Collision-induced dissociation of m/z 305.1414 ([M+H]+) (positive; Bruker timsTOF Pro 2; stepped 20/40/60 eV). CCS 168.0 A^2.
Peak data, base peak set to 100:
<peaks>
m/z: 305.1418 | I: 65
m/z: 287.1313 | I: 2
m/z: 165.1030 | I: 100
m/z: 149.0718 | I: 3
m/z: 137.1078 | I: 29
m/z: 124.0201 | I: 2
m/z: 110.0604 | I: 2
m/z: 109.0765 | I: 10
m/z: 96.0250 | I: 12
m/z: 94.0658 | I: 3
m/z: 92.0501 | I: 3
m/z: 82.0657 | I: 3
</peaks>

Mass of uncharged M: 304.1336. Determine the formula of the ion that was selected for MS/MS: C15H18FN4O2+. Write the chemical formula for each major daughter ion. 137.1078 C8H13N2+, 109.0765 C6H9N2+, 96.0250 C5H3FN+. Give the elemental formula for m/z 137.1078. C8H13N2+. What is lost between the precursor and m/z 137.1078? C7H5FN2O2. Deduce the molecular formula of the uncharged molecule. C15H17FN4O2. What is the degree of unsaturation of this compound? 9. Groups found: amide, pyridine, aryl fluoride. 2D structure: CCc1n[nH]c(=O)c(CNC(=O)c2ccc(F)cn2)c1CC.
